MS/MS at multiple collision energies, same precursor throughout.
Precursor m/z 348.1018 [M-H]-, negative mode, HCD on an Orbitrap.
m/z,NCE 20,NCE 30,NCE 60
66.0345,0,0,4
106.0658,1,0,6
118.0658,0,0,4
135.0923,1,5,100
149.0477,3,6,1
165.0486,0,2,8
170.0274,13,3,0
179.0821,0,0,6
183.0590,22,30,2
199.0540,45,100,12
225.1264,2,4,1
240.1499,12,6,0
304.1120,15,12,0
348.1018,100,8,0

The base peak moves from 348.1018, C16H18N3O4S-, at the lowest energy to 135.0923, C8H11N2-, at the highest.
- Major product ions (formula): 304.1120 C15H18N3O2S-; 199.0540 C8H11N2O2S-; 183.0590 C8H11N2OS-; 170.0274 C7H8NO2S-; 135.0923 C8H11N2-
- So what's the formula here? C16H19N3O4S
- Molecular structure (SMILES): CN(c1ccc(C(=O)O)cc1)S(=O)(=O)c1c2c(nn1C)CCCC2
